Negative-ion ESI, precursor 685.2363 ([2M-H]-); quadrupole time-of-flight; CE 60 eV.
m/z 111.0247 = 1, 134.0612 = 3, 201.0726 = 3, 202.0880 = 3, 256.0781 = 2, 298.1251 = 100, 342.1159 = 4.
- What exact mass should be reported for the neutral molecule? 343.1220
- Formula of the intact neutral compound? C19H18FNO4
- Functional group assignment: carboxylic acid, amide, benzene ring, aryl fluoride
- What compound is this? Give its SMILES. Cc1cc(CNC(=O)C2(C(=O)O)CC2)ccc1Oc1ccc(F)cc1
- Exam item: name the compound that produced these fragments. 1-({[4-(4-fluorophenoxy)-3-methylphenyl]methyl}carbamoyl)cyclopropane-1-carboxylic acid
